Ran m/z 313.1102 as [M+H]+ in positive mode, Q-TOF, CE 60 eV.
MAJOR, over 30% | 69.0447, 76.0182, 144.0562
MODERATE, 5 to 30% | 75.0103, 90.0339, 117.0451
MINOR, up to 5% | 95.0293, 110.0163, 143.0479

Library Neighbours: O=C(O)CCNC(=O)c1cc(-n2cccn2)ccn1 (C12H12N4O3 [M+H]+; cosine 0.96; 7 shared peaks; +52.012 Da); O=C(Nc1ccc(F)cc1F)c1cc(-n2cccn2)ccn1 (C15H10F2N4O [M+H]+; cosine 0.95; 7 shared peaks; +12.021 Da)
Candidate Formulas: C16H13FN4O2 (+2.1 ppm), C11H14ClFN8 (+4.9 ppm), C19H20S2 (+7.3 ppm); 50 CHNOPSFCl formulas within 10 ppm
Formula: C16H13FN4O2
Rdbe: 12
Groups: amide; methoxy; benzene ring; pyridine; pyrazole; aryl fluoride
Smiles: c1cc(-n2cccn2)cc(C(=O)Nc2cc(OC)ccc2F)n1
